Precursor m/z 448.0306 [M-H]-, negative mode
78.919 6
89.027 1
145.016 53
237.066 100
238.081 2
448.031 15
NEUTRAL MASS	449.0375
FORMULA	C22H16BrN3O3
SMILES	Cc1cc(NC(=O)c2ccc3c(c2)C(=O)N(Cc2ccncc2)C3=O)ccc1Br
NAME	N-(4-bromo-3-methylphenyl)-1,3-dioxo-2-[(pyridin-4-yl)methyl]-2,3-dihydro-1H-isoindole-5-carboxamide
INSTRUMENT	Bruker timsTOF Pro 2
COLLISION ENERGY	40 eV
CCS	208.2
